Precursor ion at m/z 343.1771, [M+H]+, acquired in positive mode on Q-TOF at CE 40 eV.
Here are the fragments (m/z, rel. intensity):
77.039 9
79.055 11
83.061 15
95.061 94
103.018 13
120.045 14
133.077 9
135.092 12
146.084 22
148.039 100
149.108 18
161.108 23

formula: C18H22N4O3
smiles: Cn1cc(C(NC(=O)c2ccc(C(N)=O)cc2)C2(CO)CCC2)cn1
